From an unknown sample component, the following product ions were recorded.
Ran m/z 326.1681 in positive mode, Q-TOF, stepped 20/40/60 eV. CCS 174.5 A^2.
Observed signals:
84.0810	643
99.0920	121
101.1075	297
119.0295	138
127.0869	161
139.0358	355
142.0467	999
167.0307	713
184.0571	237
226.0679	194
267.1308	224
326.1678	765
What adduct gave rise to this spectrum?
[M+H]+
Determine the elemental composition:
C16H21F2N3O2
Detected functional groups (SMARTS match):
amide; primary amine; benzene ring; piperidine; aryl fluoride
Identify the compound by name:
N-[3-(3-aminopiperidin-1-yl)-1-(2,4-difluorophenyl)-3-oxopropyl]acetamide
Proposed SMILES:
CC(=O)NC(CC(=O)N1CCCC(N)C1)c1ccc(F)cc1F
